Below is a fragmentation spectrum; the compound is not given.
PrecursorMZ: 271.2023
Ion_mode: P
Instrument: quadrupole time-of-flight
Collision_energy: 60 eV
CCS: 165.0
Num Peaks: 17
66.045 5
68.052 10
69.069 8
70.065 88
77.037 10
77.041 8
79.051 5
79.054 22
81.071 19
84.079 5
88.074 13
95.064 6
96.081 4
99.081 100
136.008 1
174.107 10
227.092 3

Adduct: [M+H]+
Formula: C14H26N2O3
Smiles: N(C(=O)NC1(C)CCCOC1)C1CC(OC(C)C)C1
